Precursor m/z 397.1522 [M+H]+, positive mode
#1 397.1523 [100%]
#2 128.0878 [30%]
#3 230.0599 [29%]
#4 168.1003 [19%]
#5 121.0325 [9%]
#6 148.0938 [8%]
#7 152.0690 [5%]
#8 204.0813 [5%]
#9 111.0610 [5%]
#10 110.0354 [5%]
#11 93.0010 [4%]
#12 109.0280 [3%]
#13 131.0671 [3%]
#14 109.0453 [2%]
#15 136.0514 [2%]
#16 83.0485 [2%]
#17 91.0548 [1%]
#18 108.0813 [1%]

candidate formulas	C13H17F5N8O (+0.9 ppm), C15H23F3N4O3S (+1.6 ppm), C14H25ClF4N2O4 (+2.6 ppm), C12H24N6O7S (+5.6 ppm), C10H21F5N8OS (-7.6 ppm); 137 CHNOPSFCl formulas within 10 ppm
formula	C15H23F3N4O3S
fragments	230.0599 C8H12N3O3S+; 168.1003 C7H13F3N+; 152.0690 C6H9F3N+; 148.0938 C7H12F2N+; 128.0878 C7H11FN+; 110.0354 C4H4N3O+; 93.0010 C2H5O2S+
smiles	CCS(=O)(=O)CCn1ccc(NC(=O)N2CCC(C(F)(F)F)C2(C)C)n1
name	N-{1-[2-(ethanesulfonyl)ethyl]-1H-pyrazol-3-yl}-2,2-dimethyl-3-(trifluoromethyl)pyrrolidine-1-carboxamide
instrument	Bruker timsTOF Pro 2
collision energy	20/40/60 eV combined
ccs	188.0
